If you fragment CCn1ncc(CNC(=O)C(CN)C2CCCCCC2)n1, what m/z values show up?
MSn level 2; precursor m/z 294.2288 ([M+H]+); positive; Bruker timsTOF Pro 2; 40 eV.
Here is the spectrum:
# LOW ABUNDANCE [below 5%]
127.0982, 139.1122
# LESS ABUNDANT [5-30%]
82.0402, 111.1171
# ABUNDANT [above 30% of base peak]
110.0717
